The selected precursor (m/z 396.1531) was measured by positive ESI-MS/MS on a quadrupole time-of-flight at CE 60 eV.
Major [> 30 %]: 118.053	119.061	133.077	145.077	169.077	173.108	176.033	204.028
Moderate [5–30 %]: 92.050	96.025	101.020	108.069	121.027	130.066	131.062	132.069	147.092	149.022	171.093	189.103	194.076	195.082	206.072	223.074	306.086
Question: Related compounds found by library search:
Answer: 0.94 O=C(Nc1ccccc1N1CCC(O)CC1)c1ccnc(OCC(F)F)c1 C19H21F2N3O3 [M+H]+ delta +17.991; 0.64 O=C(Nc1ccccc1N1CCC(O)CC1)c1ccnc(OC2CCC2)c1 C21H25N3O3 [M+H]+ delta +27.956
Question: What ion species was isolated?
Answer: [M+H]+
Question: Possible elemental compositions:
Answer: C19H20F3N3O3 (+0.4 ppm), C19H23F2N3O2S (-5.3 ppm), C10H24ClF2N7O5 (-9.4 ppm); 130 CHNOPSFCl formulas within 10 ppm
Question: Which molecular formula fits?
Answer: C19H20F3N3O3
Question: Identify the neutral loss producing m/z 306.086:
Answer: C4H10O2
Question: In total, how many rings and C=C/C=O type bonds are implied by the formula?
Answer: 10
Question: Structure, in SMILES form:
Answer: O=C(Nc1ccccc1N1CCC(O)CC1)c1ccnc(OCC(F)(F)F)c1
Question: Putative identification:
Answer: N-[2-(4-hydroxypiperidin-1-yl)phenyl]-2-(2,2,2-trifluoroethoxy)pyridine-4-carboxamide
